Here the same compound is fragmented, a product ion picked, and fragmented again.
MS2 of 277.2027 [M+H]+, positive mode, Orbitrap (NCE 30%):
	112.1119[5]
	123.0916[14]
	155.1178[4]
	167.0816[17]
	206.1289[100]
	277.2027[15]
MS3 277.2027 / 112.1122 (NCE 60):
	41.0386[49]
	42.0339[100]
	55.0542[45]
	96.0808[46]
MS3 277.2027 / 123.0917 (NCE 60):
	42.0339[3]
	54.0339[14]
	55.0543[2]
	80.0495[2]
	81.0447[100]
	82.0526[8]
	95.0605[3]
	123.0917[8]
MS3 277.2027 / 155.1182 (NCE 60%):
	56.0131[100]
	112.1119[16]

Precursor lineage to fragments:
C15H25N4O+, minus C8H11N3O gives C7H14N+
C15H25N4O+, minus C8H14N2O gives C7H11N2+
C15H25N4O+, minus C7H10N2 gives C8H15N2O+
formula	C15H24N4O
smiles	CC(CNC(=O)c1ncc2n1CCCC2)N1CCCC1
